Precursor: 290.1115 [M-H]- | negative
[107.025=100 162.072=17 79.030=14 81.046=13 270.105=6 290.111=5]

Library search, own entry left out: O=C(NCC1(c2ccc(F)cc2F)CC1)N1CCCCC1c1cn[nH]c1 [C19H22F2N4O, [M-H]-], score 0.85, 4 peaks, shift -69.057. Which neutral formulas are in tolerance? C15H15F2N3O (+1.6 ppm), C13H20F2NO2P (-4.1 ppm), C8H12F3N9 (+6.9 ppm); 24 CHNOPSFCl formulas within 10 ppm. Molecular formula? C15H15F2N3O. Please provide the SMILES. O=C(Cc1ccn[nH]1)NCC1(c2ccc(F)cc2F)CC1. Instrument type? Bruker timsTOF Pro 2. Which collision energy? stepped 20/40/60 eV. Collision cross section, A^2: 162.2.
